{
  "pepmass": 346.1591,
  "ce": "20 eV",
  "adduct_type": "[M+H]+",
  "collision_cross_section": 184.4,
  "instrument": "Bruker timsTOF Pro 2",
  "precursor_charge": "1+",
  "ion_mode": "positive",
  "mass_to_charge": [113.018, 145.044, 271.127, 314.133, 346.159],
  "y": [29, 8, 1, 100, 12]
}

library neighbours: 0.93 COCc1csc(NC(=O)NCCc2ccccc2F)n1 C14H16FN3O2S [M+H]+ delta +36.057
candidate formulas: C12H22F3N3O5 (+1.9 ppm), C18H23N3O2S (+2.1 ppm), C20H24ClNO2 (+6.6 ppm), C12H23ClF3N5O (-7.2 ppm), C11H28N3O5PS (+9.0 ppm); 59 CHNOPSFCl formulas within 10 ppm
formula: C18H23N3O2S
neutral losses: CH4O (methanol) to 314.133
smiles: COCc1csc(NC(=O)NCC2CCc3ccccc3CC2)n1
name: 3-[4-(methoxymethyl)-1,3-thiazol-2-yl]-1-({6,7,8,9-tetrahydro-5H-benzo[7]annulen-7-yl}methyl)urea
